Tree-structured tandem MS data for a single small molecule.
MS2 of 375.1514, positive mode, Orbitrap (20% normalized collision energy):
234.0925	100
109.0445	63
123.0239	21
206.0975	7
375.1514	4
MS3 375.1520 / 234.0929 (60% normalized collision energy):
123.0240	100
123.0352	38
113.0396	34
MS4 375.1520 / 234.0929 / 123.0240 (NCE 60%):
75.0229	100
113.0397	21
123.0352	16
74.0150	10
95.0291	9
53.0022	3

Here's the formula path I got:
C20H21F2N2O3+, minus C7H8FNO gives C13H13FNO2+, minus C6H9NO gives C7H4FO+
1. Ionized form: [M+H]+
2. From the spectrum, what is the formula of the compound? C20H20F2N2O3
3. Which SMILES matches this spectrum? O=C(NOCc1ccc(F)cc1)C1CCCN(C(=O)c2ccc(F)cc2)C1
